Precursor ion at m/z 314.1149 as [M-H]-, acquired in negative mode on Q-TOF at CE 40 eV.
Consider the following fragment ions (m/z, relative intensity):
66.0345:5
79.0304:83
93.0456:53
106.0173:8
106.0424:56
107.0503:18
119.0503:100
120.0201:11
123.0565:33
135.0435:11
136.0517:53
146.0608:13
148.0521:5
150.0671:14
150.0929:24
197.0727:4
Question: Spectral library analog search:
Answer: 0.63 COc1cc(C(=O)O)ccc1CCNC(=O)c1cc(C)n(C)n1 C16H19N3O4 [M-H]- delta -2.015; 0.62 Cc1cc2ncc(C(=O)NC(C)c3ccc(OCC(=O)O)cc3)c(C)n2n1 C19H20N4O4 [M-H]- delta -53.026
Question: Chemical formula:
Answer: C16H17N3O4
Question: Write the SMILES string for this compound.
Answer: COc1ccccc1CCN(C)C(=O)c1cnc(C(=O)O)cn1
Question: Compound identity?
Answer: 5-{[2-(2-methoxyphenyl)ethyl](methyl)carbamoyl}pyrazine-2-carboxylic acid
